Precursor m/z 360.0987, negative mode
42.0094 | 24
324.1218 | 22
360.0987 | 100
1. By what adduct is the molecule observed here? [M+Cl]-
2. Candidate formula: C14H20ClN5O2
3. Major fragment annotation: 324.1218 C14H19ClN5O2-
4. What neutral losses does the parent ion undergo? ClH (hydrogen chloride) to 324.1218
5. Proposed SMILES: CCCCn1nnnc1NCc1cc(Cl)c(OC)c(OC)c1
6. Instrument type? Orbitrap ID-X
7. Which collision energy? NCE 15/20/60 merged
